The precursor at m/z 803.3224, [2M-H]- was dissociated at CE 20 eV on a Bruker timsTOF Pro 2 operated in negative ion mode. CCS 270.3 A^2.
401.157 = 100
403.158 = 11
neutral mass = 402.1647
formula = C18H30N2O4S2
fragments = 401.157 C18H29N2O4S2-
